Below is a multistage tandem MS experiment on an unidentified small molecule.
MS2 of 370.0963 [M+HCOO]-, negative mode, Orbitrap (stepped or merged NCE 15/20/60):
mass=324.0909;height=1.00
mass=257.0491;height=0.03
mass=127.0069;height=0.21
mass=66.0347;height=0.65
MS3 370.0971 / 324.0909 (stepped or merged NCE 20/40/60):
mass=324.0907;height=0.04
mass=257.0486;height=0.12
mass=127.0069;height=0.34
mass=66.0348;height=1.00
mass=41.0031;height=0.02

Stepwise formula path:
C19H17ClN3O3-, minus CH2O2 gives C18H15ClN3O-
1. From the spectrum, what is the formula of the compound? C18H16ClN3O
2. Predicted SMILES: O=C(CC(c1ccccc1)n1cccc1)Nc1ccc(Cl)nc1
3. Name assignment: EiM08-39230
